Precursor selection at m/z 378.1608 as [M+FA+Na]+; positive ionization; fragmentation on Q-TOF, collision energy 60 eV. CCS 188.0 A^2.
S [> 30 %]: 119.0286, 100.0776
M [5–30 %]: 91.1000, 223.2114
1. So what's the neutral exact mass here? 309.1653
2. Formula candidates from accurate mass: C11H19N9O2 (-0.2 ppm), C14H26F2NO2P (-2.7 ppm), C16H21F2N3O (+2.7 ppm), C13H28ClN3OS (+6.3 ppm), C11H21F6N3 (+6.9 ppm); 19 CHNOPSFCl formulas within 10 ppm
3. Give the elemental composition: C16H21F2N3O
4. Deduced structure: NC1CCC(C(=O)N2CCN(c3cc(F)ccc3F)CC2)C1
